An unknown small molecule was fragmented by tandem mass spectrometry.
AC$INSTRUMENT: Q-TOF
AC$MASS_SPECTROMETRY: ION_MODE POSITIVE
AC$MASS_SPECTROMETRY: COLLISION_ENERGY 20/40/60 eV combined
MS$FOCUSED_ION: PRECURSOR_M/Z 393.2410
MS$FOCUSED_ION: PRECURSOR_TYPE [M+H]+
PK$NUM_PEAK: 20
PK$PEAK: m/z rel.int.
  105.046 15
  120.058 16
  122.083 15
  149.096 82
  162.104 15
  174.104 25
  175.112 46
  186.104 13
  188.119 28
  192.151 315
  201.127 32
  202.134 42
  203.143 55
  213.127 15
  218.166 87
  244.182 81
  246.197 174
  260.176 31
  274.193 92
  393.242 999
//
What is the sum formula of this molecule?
C22H28N6O
Structure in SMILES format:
Cc1nc(N2CCC(c3nc(-c4ccccn4)no3)CC2)nc(C)c1CC(C)C
Molecule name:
4,6-dimethyl-5-(2-methylpropyl)-2-{4-[3-(pyridin-2-yl)-1,2,4-oxadiazol-5-yl]piperidin-1-yl}pyrimidine
